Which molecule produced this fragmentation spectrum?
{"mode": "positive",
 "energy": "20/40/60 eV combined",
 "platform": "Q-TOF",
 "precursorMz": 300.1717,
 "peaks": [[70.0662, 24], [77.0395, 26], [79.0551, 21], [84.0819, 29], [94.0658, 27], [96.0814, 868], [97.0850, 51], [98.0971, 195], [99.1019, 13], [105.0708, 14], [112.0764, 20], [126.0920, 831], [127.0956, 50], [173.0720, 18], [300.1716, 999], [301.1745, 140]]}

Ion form [M+H]+; neutral M computed as 300.1717 - 1.0073 = 299.1644.
Of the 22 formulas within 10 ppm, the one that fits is C17H21N3O2 (+3.5 ppm, RDBE 9).
Subformula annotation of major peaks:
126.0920 C7H12NO+, loss of C10H10N2O
98.0971 C6H12N+, loss of C11H10N2O2
96.0814 C6H10N+, loss of C11H12N2O2
Fragment-to-structure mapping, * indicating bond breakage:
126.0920 *C1CN2CCCC2CO1
98.0971 *CC1CCCN1C*
96.0814 *CC1CCCN1C*
Matched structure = 3-(4-ethylphenyl)-5-{hexahydro-1H-pyrrolo[2,1-c][1,4]oxazin-3-yl}-1,2,4-oxadiazole, C17H21N3O2, CCc1ccc(-c2noc(C3CN4CCCC4CO3)n2)cc1
